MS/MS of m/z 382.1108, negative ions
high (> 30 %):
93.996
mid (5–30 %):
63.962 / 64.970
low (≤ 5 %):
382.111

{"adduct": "[M-H]-", "candidate_formulas": "C16H22ClN5O2S (-0.5 ppm), C11H16F3N7O5 (+4.1 ppm), C17H17N7O2S (+4.3 ppm); 63 CHNOPSFCl formulas within 5 ppm", "formula": "C16H22ClN5O2S", "precursor_ion": "C16H21ClN5O2S-", "fragments": "93.996 CH4NO2S-; 64.970 HO2S-; 63.962 O2S-", "smiles": "CNS(=O)(=O)C1CCN(Cc2nnc(-c3ccc(Cl)cc3)n2C)CC1", "instrument": "Orbitrap ID-X", "collision_energy": "NCE 30%"}
